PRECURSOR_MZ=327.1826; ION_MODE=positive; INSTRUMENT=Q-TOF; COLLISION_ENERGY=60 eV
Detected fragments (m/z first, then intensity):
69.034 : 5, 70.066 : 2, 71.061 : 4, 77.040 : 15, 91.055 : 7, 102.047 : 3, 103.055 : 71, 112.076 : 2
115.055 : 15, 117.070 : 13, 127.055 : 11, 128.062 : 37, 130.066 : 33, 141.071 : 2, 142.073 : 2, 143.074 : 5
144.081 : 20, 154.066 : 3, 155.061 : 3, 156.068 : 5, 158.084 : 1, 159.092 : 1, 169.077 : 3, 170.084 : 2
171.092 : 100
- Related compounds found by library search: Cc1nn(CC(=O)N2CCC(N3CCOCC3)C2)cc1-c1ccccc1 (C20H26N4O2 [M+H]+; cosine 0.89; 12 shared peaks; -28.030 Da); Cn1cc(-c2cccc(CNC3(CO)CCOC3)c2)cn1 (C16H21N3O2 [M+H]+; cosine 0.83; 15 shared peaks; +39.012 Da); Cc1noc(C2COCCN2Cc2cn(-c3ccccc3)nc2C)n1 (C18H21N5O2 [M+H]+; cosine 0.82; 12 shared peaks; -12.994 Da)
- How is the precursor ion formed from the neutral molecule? [M+H]+
- Which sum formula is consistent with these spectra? C18H22N4O2
- Annotated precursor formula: C18H23N4O2+
- Which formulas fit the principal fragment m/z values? 171.092 C11H11N2+; 156.068 C10H8N2+; 155.061 C10H7N2+; 154.066 C11H8N+; 77.040 C6H5+; 71.061 C3H7N2+; 69.034 C4H5O+
- Annotation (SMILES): CC1CC(=O)NCCN1C(=O)Cn1cc(-c2ccccc2)c(C)n1
